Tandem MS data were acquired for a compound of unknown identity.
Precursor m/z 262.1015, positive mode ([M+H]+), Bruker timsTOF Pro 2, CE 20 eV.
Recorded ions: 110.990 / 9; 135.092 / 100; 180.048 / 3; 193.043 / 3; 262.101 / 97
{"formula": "C13H15N3OS", "smiles": "Cn1ccnc1C1CCCN1C(=O)c1cccs1", "name": "1-methyl-2-[1-(thiophene-2-carbonyl)pyrrolidin-2-yl]-1H-imidazole"}
